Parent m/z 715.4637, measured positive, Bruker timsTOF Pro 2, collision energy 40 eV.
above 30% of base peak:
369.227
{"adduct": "[2M+Na]+", "neutral_mass": "346.2369", "formula": "C19H30N4O2", "fragments": "369.227 C19H30N4NaO2+"}
